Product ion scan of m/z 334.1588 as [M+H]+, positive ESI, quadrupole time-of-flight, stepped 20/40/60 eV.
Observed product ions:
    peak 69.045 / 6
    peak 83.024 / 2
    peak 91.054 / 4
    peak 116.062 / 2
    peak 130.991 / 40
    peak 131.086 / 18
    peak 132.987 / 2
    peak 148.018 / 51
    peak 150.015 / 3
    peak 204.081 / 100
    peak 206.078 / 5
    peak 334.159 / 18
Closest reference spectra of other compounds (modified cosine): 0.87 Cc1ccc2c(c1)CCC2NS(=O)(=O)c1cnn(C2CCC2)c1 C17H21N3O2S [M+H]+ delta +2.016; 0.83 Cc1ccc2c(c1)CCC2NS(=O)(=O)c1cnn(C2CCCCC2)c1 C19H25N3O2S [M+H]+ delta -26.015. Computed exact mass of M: 333.1511. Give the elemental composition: C17H23N3O2S. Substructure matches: sulfonamide; benzene ring; pyrazole. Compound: N-(5-methyl-2,3-dihydro-1H-inden-1-yl)-1-(2-methylpropyl)-1H-pyrazole-4-sulfonamide. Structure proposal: Cc1ccc2c(c1)CCC2NS(=O)(=O)c1cnn(CC(C)C)c1.
